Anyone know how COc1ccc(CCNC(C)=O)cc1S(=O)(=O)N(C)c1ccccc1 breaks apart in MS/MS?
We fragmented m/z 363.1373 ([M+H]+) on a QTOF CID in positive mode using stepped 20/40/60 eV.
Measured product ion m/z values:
• (77.0387,5)
• (79.0543,3)
• (106.0655,63)
• (107.0733,100)
• (122.0606,5)
• (123.0676,3)
• (135.0808,5)
• (170.0276,4)
• (194.1186,7)
• (208.1123,4)
• (240.1383,3)
• (256.0642,3)
• (299.1763,3)
• (304.1003,7)
• (321.1269,9)
• (363.1374,14)
CCS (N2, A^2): 172.5
